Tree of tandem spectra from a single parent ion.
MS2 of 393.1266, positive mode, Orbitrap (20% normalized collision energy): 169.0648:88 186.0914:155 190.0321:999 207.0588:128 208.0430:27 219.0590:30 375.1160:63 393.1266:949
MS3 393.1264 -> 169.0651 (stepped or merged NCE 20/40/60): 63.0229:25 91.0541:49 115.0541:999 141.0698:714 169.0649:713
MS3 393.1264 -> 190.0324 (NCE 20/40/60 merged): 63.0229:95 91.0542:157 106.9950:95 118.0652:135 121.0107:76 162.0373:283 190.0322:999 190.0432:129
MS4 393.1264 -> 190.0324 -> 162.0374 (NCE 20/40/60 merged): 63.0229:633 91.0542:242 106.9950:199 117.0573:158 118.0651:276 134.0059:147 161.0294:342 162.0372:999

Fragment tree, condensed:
C22H21N2O3S+ -(C10H12N2O2S)-> C12H9O+
C22H21N2O3S+ -(C12H13NO2)-> C10H8NOS+ -(CO)-> C9H8NS+
Adduct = [M+H]+
Formula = C22H20N2O3S
Smiles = CCc1nc2ccc(C(=O)N3CCC4(CC3)OC(=O)c3ccccc34)cc2s1
